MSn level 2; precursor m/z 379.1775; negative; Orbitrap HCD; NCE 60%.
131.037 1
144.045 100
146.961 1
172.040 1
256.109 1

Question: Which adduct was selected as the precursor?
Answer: [M-H]-
Question: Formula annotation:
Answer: C21H24N4O3
Question: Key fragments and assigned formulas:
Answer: 144.045 C9H6NO-
Question: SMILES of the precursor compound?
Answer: COc1ccc2[nH]cc(CC(=O)N3CCN(C(=O)c4cccn4C)CC3)c2c1
